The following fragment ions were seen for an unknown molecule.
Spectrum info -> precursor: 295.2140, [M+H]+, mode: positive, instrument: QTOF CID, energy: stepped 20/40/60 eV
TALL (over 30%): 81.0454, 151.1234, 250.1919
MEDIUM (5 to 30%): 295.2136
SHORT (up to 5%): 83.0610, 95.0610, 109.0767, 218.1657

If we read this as [M+H]+, the neutral should be 295.2140 - 1.0073 = 294.2067 Da.
There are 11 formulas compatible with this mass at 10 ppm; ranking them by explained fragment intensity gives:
C15H26N4O2 +3.9 ppm, 100%
C20H26N2 -9.8 ppm, 78%
C8H23FN10O +9.1 ppm, 37%
Second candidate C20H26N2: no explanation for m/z 250.1919. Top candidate C15H26N4O2: C14H24N3O+.
C15H26N4O2 is favoured by the fragmentation data (+3.9 ppm; RDBE 5).
Assign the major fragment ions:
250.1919 C14H24N3O+, loss of formamide (or NH3 + CO) (CH3NO)
151.1234 C9H15N2+, loss of C6H12N2O2
109.0767 C6H9N2+, loss of C9H18N2O2
95.0610 C5H7N2+, loss of C10H20N2O2
81.0454 C4H5N2+, loss of C11H22N2O2
Likely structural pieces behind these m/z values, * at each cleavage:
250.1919 *C1CC(OC)CN1Cc1ccn(C(CC)CC)n1
151.1234 *Cc1ccn(C(CC)CC)n1
81.0454 *Cc1ccn(*)n1
Output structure CCC(CC)n1ccc(CN2CC(OC)CC2C(N)=O)n1, formula C15H26N4O2.
